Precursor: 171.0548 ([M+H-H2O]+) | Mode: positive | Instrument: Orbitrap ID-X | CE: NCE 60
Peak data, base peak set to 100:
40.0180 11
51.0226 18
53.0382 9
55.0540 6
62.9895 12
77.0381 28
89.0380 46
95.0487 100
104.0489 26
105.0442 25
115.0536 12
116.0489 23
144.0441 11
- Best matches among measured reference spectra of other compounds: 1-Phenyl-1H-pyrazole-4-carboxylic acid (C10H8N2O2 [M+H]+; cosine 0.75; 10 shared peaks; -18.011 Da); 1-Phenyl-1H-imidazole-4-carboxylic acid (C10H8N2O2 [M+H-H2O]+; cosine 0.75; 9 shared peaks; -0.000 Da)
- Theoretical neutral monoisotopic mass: 188.0586
- What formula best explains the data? C10H8N2O2
- Structure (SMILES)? O=C(O)c1cn[nH]c1-c1ccccc1
